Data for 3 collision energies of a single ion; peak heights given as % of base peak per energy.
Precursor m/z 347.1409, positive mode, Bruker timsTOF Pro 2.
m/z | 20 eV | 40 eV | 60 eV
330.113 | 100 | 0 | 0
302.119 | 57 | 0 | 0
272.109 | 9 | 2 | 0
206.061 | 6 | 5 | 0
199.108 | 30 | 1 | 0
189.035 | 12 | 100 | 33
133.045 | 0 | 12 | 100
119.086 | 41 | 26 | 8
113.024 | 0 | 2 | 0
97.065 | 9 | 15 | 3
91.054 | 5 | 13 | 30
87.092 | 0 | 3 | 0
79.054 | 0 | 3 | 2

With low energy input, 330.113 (C18H17FNO4+) is the prominent product ion; with high energy input, 133.045 (C9H6F+) is.
adduct	[M+H]+
fragments	330.113 C18H17FNO4+, 302.119 C17H17FNO3+, 189.035 C11H6FO2+, 133.045 C9H6F+, 97.065 C6H9O+
formula	C18H19FN2O4
smiles	NC(=O)C1(CNC(=O)c2ccc(-c3ccccc3F)o2)CCOCC1
